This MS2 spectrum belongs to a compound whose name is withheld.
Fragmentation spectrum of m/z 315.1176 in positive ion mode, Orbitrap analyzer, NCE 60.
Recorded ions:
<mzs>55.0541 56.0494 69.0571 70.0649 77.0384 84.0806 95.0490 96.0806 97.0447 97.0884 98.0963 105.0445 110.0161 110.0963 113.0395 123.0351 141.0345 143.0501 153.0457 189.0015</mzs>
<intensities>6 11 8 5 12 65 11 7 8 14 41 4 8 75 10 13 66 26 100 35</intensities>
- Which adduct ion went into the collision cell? [M+H]+
- Formula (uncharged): C14H19FN2O3S
- Structure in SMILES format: COc1ccc(S(=O)(=O)N2CC(N3CCCC3)C2)cc1F
